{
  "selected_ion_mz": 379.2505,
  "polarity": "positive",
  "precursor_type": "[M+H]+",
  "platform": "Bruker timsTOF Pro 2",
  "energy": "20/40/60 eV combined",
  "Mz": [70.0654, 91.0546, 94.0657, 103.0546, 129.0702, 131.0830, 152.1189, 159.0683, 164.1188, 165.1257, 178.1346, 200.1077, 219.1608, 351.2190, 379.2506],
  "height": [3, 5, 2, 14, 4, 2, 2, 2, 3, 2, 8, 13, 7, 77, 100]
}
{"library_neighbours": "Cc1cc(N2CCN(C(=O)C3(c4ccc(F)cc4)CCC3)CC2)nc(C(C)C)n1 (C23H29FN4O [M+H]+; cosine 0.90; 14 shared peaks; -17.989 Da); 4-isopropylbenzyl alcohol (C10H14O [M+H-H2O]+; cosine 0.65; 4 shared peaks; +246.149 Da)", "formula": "C23H30N4O", "precursor_ion": "C23H31N4O+", "fragments": "351.2190 C21H27N4O+; 219.1608 C12H19N4+; 200.1077 C13H14NO+; 178.1346 C10H16N3+; 164.1188 C9H14N3+; 129.0702 C10H9+; 103.0546 C8H7+; 91.0546 C7H7+", "smiles": "Cc1cc(N2CCN(C(=O)C3(c4ccccc4)CCC3)CC2)nc(C(C)C)n1"}
